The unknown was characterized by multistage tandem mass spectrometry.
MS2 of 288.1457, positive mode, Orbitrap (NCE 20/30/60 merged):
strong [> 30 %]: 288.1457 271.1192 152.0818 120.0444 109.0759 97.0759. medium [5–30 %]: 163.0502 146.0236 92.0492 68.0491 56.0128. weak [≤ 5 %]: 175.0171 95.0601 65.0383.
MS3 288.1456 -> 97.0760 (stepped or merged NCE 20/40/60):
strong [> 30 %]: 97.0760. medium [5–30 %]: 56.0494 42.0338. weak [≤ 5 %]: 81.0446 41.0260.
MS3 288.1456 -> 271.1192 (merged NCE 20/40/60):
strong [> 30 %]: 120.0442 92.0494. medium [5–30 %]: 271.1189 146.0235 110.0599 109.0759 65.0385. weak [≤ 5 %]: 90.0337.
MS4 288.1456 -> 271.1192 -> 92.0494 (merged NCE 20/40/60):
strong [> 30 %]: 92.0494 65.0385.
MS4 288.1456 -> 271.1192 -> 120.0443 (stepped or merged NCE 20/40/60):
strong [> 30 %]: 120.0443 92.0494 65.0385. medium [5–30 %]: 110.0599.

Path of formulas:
C14H18N5O2+ -(C9H9N3O2)-> C5H9N2+
C14H18N5O2+ -(H3N)-> C14H15N4O2+ -(C8H9N3O2)-> C6H6N+
C14H18N5O2+ -(H3N)-> C14H15N4O2+ -(C7H9N3O)-> C7H6NO+
1. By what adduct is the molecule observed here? [M+H]+
2. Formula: C14H17N5O2
3. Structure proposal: Cc1cc(CNC(=O)Nc2ccc(C(N)=O)cc2)n(C)n1
